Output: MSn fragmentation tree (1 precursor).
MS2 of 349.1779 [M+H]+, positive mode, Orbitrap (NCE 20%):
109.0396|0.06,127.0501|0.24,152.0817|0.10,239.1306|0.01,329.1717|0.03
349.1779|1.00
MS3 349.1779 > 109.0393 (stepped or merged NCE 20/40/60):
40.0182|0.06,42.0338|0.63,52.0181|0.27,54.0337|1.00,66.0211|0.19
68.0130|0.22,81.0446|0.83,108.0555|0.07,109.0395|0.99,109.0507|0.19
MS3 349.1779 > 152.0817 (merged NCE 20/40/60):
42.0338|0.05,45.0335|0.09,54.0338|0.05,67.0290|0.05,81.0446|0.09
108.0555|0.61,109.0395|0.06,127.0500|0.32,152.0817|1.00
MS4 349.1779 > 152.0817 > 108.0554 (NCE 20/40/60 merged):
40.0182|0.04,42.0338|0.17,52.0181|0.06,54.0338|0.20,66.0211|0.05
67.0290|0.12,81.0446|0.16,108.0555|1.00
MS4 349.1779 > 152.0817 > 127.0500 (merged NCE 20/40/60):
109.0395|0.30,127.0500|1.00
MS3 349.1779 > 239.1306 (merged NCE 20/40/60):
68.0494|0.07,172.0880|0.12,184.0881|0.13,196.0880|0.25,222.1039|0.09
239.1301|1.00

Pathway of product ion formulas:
C16H22FN6O2+ -(C11H17FN4O)-> C5H5N2O+
C16H22FN6O2+ -(C9H12FN3O)-> C7H10N3O+ -(C2H4O)-> C5H6N3+
C16H22FN6O2+ -(C5H6N2O)-> C11H16FN4O+
- What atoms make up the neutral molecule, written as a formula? C16H21FN6O2
- Suggested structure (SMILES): CC(C)c1nc(N2CCN(C(=O)c3cn(C)cn3)CC2)[nH]c(=O)c1F
- Any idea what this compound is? 5-fluoro-2-[4-(1-methyl-1H-imidazole-4-carbonyl)piperazin-1-yl]-6-(propan-2-yl)-3,4-dihydropyrimidin-4-one
